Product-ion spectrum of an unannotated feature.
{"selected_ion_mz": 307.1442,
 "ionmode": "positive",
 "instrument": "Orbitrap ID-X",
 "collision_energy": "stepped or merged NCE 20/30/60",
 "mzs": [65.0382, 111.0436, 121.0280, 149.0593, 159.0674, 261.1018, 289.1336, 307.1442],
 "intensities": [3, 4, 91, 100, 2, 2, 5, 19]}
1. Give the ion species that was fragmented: [M+H]+
2. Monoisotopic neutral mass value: 306.1368
3. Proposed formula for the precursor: C19H19N2O2+
4. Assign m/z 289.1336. C19H17N2O+
5. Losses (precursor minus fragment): H2O (water) to 289.1336
6. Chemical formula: C19H18N2O2
7. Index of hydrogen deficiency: 12
8. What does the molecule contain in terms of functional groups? amide; benzene ring; pyridine
9. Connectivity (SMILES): CCOc1ccc(C(=O)Nc2cccc3ccc(C)nc23)cc1
